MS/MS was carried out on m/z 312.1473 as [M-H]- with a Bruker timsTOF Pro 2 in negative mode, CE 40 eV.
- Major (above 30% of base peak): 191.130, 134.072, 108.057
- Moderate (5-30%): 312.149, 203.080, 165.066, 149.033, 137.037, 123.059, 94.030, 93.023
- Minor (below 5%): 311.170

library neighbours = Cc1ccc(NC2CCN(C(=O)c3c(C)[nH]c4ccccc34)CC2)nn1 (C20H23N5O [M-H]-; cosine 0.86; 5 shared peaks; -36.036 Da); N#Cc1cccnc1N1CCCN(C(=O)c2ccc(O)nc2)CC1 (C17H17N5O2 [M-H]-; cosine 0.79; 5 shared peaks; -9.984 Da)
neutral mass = 313.1539
formula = C16H19N5O2
fragments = 191.130 C10H15N4-, 165.066 C8H9N2O2-, 137.037 C6H5N2O2-, 134.072 C7H8N3-, 123.059 C6H7N2O-, 108.057 C5H6N3-, 94.030 C5H4NO-
rdbe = 10
smiles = C1(Nc2ccc(C)nn2)CCN(C(=O)c2ccc(O)nc2)CC1
